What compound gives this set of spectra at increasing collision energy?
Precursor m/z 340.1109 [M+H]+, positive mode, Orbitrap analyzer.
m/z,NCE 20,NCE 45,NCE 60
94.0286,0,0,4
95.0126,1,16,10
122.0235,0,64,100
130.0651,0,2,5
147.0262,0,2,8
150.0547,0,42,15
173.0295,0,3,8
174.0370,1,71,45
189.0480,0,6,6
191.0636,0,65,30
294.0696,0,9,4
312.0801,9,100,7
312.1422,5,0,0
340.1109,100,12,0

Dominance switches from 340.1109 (C18H18N3O2S+) to 122.0235 (C6H4NO2+) across the collision energy range.
- Assign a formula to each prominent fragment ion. 312.0801 C16H14N3O2S+; 191.0636 C10H11N2S+; 174.0370 C10H8NS+; 150.0547 C8H8NO2+; 122.0235 C6H4NO2+
- Deduce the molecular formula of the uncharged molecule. C18H17N3O2S
- SMILES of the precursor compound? CCOc1ccc(C(=O)NCc2cncc(-c3cccs3)c2)cn1
